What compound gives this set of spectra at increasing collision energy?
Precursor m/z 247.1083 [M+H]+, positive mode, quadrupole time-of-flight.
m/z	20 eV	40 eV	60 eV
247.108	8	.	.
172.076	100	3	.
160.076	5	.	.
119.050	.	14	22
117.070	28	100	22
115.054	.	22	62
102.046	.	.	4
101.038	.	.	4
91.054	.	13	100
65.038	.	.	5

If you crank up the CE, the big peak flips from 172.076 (C11H10NO+) to 91.054 (C7H7+).
FRAGMENTS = 172.076 C11H10NO+, 91.054 C7H7+
FORMULA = C13H14N2O3
SMILES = c1nc(CNC(=O)CO)oc1-c1ccc(C)cc1
NAME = 2-hydroxy-N-{[5-(4-methylphenyl)-1,3-oxazol-2-yl]methyl}acetamide
